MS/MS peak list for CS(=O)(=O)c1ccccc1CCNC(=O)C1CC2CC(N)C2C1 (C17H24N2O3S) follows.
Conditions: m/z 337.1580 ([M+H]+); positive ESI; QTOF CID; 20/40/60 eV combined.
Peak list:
strong (>30%): 77.039 [C6H5+] 91.055 [C7H7+] 93.070 [C7H9+] 104.062 [C8H8+] 183.048 [C9H11O2S+] 200.075 [C9H14NO2S+] 320.132 [C17H22NO3S+]
medium (5-30%): 103.055 [C8H7+] 121.065 [C8H9O+] 185.046 226.054 [C10H12NO3S+] 322.131 337.159 [C17H25N2O3S+]
weak (<5%): 78.985 [CH3O2S+] 110.097 [C7H12N+] 148.077 [C9H10NO+] 202.072
